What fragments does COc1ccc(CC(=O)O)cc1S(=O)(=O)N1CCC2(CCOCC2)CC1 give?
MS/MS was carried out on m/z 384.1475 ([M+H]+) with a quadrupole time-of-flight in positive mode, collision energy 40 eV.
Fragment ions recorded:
strong (>30%): 91.0542 [C7H7+] 119.0494 [C8H7O+] 135.0444 [C8H7O2+] 154.1232 [C9H16NO+] 181.0501 229.0173 [C9H9O5S+]
medium (5-30%): 79.0540 [C6H7+] 82.0649 [C5H8N+] 95.0495 [C6H7O+] 107.0494 [C7H7O+] 109.0650 [C7H9O+] 137.0601 [C8H9O2+]
Collision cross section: 189.7
